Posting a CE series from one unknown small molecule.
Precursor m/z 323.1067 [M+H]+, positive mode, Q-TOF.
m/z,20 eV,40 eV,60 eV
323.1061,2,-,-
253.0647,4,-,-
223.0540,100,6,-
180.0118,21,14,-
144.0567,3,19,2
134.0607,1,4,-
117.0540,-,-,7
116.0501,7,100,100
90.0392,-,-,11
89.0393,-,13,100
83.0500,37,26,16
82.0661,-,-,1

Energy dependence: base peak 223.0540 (C10H11N2O2S+) at low CE -> 89.0393 (C7H5+) at high CE.
FORMULA: C15H18N2O4S
NAME: 4-{2,9-dioxa-6-azaspiro[4.5]decane-6-sulfonyl}-2-methylbenzonitrile
SMILES: Cc1cc(S(=O)(=O)N2CCOCC23CCOC3)ccc1C#N
